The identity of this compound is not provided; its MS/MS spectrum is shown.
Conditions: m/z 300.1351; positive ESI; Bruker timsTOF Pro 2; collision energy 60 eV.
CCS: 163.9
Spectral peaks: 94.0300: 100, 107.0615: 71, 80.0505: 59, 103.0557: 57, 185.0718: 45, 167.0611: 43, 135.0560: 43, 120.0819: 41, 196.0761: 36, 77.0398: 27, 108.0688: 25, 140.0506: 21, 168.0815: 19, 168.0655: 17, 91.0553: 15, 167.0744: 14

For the [M+H]+ case the neutral comes to 300.1351 - 1.0073 = 299.1278 Da.
30 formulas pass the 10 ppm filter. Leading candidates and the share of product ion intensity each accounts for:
C16H17N3O3 +2.8 ppm, 100%
C10H18N7O2P +6.2 ppm, 97%
C9H14FN9O2 +7.9 ppm, 100%
C11H15F2N7O -9.3 ppm, 83%
Candidate C16H17N3O3 preferred (+2.8 ppm, RDBE 10); candidates such as C9H14FN9O2 achieve the same coverage only with more heteroatom kinds.
Assign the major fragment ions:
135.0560 C7H7N2O+, loss of C9H11NO2
120.0819 C8H10N+, loss of C8H8N2O3
107.0615 C6H7N2+, loss of C10H11NO3
103.0557 C8H7+, loss of C8H11N3O3
77.0398 C6H5+, loss of C10H13N3O3; phenyl
Substructure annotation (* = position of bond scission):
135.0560 *C(=O)c1cnc(C)nc1C
120.0819 *Nc1ccc(C(*)C)cc1
107.0615 *c1cnc(C)nc1C
103.0557 *c1ccc(C(*)C)cc1
Verdict: Cc1ncc(C(=O)Nc2ccc(C(C)C(=O)O)cc2)c(C)n1 (formula C16H17N3O3).
